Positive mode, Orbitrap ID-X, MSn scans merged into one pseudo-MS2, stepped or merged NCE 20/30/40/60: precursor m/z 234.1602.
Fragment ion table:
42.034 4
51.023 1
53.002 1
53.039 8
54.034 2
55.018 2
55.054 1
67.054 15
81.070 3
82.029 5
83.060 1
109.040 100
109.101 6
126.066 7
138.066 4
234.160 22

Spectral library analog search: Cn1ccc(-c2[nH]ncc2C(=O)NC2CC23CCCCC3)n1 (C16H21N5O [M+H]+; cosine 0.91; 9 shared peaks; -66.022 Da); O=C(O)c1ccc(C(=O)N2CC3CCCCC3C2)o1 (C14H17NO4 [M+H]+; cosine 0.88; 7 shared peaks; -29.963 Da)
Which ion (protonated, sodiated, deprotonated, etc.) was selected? [M+H-H2O]+
Monoisotopic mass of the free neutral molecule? 251.1634
What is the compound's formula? C13H21N3O2
List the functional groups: amide, alcohol, pyrazole
Please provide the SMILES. Cn1cc(C(=O)NCC2(O)CCCCCC2)cn1
